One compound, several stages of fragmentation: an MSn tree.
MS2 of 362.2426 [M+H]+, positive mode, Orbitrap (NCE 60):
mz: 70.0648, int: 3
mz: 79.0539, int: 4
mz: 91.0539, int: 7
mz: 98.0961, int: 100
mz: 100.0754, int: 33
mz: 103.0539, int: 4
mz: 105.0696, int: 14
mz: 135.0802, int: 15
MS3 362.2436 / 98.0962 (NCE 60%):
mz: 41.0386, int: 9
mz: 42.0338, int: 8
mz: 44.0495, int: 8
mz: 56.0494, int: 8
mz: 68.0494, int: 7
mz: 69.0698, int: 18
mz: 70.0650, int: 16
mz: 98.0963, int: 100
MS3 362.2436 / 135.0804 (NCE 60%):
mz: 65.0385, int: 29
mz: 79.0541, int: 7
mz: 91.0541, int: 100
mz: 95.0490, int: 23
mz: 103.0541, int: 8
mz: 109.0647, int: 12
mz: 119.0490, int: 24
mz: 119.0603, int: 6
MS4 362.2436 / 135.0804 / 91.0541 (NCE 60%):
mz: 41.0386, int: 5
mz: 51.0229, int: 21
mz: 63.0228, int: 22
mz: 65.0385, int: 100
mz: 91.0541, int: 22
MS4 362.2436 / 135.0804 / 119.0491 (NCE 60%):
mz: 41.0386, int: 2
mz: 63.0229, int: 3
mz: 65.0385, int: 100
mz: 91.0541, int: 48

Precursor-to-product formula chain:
C20H32N3O3+, minus C14H20N2O3 gives C6H12N+
C20H32N3O3+, minus C11H21N3O2 gives C9H11O+, minus C2H4O gives C7H7+
C20H32N3O3+, minus C11H21N3O2 gives C9H11O+, minus CH4 gives C8H7O+
{"formula": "C20H31N3O3", "smiles": "COCc1ccc(CNC(=O)N2CCC(CN3CCOCC3)CC2)cc1", "name": "N-{[4-(methoxymethyl)phenyl]methyl}-4-[(morpholin-4-yl)methyl]piperidine-1-carboxamide"}
